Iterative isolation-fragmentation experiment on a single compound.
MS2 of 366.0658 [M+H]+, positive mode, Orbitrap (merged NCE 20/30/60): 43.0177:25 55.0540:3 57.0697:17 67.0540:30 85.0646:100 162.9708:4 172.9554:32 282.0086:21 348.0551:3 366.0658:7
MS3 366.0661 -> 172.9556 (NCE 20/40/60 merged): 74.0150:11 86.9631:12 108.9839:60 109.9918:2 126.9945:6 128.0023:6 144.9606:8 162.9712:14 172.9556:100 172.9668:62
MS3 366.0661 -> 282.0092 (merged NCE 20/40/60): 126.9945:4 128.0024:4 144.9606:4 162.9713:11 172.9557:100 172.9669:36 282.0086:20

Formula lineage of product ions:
C18H18Cl2NO3+ -(C11H15NO2)-> C7H3Cl2O+
C18H18Cl2NO3+ -(C5H8O)-> C13H10Cl2NO2+
What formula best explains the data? C18H17Cl2NO3. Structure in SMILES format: O=C(Nc1ccccc1OCC1CCCO1)c1cc(Cl)cc(Cl)c1.
